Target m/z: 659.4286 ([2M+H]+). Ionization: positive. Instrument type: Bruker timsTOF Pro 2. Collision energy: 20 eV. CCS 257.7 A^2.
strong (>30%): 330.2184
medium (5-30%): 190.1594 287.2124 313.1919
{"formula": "C19H27N3O2", "fragments": "330.2184 C19H28N3O2+; 287.2124 C18H27N2O+; 190.1594 C13H20N+", "smiles": "Cc1cc(C)cc(C2CCN(C(=O)C3CCCN3C(N)=O)CC2)c1"}
